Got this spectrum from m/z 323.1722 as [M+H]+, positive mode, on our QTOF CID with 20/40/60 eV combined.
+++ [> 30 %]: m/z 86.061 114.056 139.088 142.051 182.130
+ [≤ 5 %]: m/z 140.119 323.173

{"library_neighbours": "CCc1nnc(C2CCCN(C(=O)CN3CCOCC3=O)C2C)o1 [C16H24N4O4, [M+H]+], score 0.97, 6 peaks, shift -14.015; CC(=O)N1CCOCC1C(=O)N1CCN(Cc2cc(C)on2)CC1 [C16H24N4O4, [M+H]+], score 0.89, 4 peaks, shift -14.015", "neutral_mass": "322.1641", "candidate_formulas": "C18H21F3N2 (-2.4 ppm), C15H22N4O4 (+2.5 ppm), C15H30O3S2 (+4.0 ppm), C14H26O8 (+6.7 ppm); 27 CHNOPSFCl formulas within 10 ppm", "formula": "C15H22N4O4", "precursor_ion": "C15H23N4O4+", "fragments": "182.130 C9H16N3O+, 142.051 C6H8NO3+, 139.088 C7H11N2O+, 114.056 C5H8NO2+, 86.061 C4H8NO+", "groups": "amide, lactam, piperidine, morpholine", "smiles": "C1CC(c2nnc(C)o2)C(C)N(C(=O)CN2CCOCC2=O)C1"}
